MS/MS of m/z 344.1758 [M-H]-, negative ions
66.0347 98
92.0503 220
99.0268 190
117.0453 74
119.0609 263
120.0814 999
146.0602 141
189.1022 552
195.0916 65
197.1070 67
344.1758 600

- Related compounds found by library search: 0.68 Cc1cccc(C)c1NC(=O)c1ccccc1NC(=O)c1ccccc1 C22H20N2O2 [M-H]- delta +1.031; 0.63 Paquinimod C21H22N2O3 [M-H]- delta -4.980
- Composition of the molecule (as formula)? C22H23N3O
- Annotated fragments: 197.1070 C13H13N2-; 189.1022 C11H13N2O-; 146.0602 C9H8NO-; 120.0814 C8H10N-; 119.0609 C7H7N2-; 117.0453 C7H5N2-; 92.0503 C6H6N-; 66.0347 C4H4N-
- Inferred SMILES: Cc1ccc(NC(=O)N2CCn3cccc3C2c2ccccc2)cc1C
- Which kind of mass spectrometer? Orbitrap ID-X
- Collision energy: merged NCE 20/30/60
